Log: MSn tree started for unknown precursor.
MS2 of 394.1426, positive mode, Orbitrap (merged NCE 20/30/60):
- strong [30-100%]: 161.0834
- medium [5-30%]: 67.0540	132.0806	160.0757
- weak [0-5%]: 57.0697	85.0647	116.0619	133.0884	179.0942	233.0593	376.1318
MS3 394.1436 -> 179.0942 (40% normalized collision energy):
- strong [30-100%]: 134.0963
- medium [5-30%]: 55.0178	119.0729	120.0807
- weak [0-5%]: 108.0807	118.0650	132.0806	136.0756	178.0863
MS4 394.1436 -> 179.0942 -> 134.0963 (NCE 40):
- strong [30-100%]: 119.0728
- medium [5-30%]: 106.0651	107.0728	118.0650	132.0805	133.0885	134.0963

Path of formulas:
C18H24N3O5S+ -(C8H11N2O3S)-> C10H13NO2+ -(CHO2)-> C9H12N+
adduct: [M+H]+
formula: C18H23N3O5S
smiles: CN(c1cccc(CCC(=O)O)c1)S(=O)(=O)c1cnn(C2CCOCC2)c1
